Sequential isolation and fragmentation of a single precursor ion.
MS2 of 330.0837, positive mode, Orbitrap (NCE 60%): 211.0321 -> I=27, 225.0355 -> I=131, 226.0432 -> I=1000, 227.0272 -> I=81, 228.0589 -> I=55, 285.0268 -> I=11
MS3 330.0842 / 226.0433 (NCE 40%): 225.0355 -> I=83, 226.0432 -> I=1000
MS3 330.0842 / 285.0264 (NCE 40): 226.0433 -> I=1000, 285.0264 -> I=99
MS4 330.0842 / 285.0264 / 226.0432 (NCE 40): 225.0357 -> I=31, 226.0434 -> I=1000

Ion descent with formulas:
C15H16N5S2+, minus C3H8N2S gives C12H8N3S+
C15H16N5S2+, minus C2H7N gives C13H9N4S2+, minus CHNS gives C12H8N3S+
ADDUCT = [M+H]+
FORMULA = C15H15N5S2
SMILES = CCNC(=S)NNc1ncnc2scc(-c3ccccc3)c12
